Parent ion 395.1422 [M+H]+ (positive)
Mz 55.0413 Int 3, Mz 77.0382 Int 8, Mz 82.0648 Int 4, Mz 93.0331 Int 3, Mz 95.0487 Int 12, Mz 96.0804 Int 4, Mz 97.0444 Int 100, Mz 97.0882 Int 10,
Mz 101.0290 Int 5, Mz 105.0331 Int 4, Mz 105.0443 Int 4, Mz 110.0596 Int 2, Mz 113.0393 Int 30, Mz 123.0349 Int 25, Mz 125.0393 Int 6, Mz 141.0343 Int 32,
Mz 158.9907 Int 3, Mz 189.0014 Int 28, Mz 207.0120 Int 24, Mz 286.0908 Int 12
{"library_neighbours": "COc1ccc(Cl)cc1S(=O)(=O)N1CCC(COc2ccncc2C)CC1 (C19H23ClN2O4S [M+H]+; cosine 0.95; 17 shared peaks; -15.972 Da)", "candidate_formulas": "C21H24ClFO4 (+0.5 ppm), C14H24ClFN6O2S (-1.2 ppm), C19H23FN2O4S (-3.4 ppm), C14H21ClF2N6O3 (+4.4 ppm); 73 CHNOPSFCl formulas within 5 ppm", "formula": "C19H23FN2O4S", "fragments": "286.0908 C13H17FNO3S+; 189.0014 C7H6FO3S+; 113.0393 C6H6FO+; 97.0444 C6H6F+; 95.0487 C6H7O+", "smiles": "n1cccc(C)c1OCC1CCN(S(=O)(=O)c2cc(F)ccc2OC)CC1", "instrument": "Orbitrap ID-X", "collision_energy": "NCE 60"}
